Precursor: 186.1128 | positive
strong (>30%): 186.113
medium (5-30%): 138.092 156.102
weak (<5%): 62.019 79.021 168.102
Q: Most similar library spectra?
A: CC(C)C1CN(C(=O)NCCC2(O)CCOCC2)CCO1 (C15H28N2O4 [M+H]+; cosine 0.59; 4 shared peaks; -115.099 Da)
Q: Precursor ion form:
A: [M+H]+
Q: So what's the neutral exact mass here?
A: 185.1052
Q: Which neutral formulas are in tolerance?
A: C9H15NO3 (+1.8 ppm)
Q: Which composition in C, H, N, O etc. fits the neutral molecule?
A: C9H15NO3
Q: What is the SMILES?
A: O=C1C2CCN(CC2)C1(CO)CO
Q: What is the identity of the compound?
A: prima-1
Q: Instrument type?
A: Orbitrap ID-X
Q: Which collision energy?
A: NCE 20%
